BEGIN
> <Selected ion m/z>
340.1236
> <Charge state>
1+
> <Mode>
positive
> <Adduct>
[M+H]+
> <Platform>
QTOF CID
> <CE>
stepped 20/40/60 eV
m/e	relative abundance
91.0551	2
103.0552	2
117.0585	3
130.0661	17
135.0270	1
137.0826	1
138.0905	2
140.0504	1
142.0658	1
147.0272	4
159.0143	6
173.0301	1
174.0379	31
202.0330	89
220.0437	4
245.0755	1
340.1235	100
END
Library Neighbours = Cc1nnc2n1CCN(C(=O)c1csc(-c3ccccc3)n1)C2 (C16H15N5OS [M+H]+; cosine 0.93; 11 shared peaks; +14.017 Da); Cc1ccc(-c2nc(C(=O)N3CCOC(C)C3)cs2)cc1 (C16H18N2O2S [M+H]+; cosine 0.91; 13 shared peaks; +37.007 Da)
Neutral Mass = 339.1154
Candidate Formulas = C17H17N5OS (+2.8 ppm), C10H21ClF3N3O4 (-2.8 ppm), C9H18F5N5OS (+3.2 ppm), C8H20F3N5O4S (-7.3 ppm), C21H19ClFN (-7.9 ppm); 65 CHNOPSFCl formulas within 10 ppm
Formula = C17H17N5OS
Fragments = 220.0437 C9H8N4OS+, 202.0330 C11H8NOS+, 174.0379 C10H8NS+, 159.0143 C9H5NS+
Groups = amide; benzene ring; thiazole
Name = 4-{3-methyl-5H,6H,7H,8H-[1,2,4]triazolo[4,3-a]pyrazine-7-carbonyl}-2-(4-methylphenyl)-1,3-thiazole
Smiles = Cc1ccc(-c2nc(C(=O)N3CCn4c(C)nnc4C3)cs2)cc1
